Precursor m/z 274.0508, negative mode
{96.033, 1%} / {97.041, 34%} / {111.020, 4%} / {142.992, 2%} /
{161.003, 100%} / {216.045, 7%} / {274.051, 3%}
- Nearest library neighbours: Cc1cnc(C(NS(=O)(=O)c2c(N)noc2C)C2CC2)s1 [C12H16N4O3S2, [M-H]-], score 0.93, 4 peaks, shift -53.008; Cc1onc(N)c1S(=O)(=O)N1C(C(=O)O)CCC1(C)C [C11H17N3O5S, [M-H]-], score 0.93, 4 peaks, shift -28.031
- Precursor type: [M-H]-
- What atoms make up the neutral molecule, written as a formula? C9H13N3O5S
- Fragmentation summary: 216.045 C7H10N3O3S-, 161.003 C4H5N2O3S-, 97.041 C4H5N2O-
- Deduced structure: C=CCN(CC(=O)O)S(=O)(=O)c1c(N)noc1C
- What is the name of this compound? 2-[N-(prop-2-en-1-yl)-3-amino-5-methyl-1,2-oxazole-4-sulfonamido]acetic acid
- Instrument: Bruker timsTOF Pro 2
- Collision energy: 20/40/60 eV combined
- CCS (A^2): 219.9
